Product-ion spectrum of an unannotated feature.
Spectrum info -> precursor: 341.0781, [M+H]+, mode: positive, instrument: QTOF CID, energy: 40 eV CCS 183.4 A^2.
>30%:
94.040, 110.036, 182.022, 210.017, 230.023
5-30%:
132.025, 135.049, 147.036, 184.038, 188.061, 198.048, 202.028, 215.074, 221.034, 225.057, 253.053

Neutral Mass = 340.0696
Precursor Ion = C13H9F4N6O+
Formula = C13H8F4N6O
Rdbe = 11
Groups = amide, benzene ring, pyrazole, trifluoromethyl, aryl fluoride
Smiles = O=C(Nc1cn[nH]c1)c1nnn(-c2cccc(F)c2)c1C(F)(F)F
Name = 1-(3-fluorophenyl)-N-(1H-pyrazol-4-yl)-5-(trifluoromethyl)-1H-1,2,3-triazole-4-carboxamide
